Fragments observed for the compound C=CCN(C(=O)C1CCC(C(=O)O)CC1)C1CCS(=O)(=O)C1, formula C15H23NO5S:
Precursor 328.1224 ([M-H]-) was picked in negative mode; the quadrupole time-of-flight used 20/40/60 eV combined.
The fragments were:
210.114 999
328.122 813
166.124 198
78.986 56
139.112 37
CCS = 171.9
